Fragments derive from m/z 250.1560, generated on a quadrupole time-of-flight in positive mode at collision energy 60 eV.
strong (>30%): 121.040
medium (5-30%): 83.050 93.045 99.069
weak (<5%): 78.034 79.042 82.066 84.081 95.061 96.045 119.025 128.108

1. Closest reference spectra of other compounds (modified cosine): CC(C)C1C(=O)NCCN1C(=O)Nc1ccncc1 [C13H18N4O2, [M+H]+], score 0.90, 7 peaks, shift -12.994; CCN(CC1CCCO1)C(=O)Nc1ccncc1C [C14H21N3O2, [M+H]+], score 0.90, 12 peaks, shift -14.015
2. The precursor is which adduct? [M+H]+
3. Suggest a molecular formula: C13H19N3O2
4. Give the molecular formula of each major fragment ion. 121.040 C6H5N2O+; 99.069 C5H9NO+; 93.045 C5H5N2+; 83.050 C5H7O+; 78.034 C5H4N+
5. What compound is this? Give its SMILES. CCN(CC1CCCO1)C(=O)Nc1ccncc1
